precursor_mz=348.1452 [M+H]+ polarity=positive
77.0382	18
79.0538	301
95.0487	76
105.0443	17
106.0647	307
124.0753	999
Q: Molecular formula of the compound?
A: C19H17N5O2
Q: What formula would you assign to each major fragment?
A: 106.0647 C7H8N+; 79.0538 C6H7+
Q: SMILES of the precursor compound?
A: Cc1cnc(-c2nc(-c3cccc(-n4c(C)c[nH]c4=O)c3)no2)c(C)c1
Q: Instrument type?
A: Orbitrap ID-X
Q: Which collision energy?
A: NCE 60%
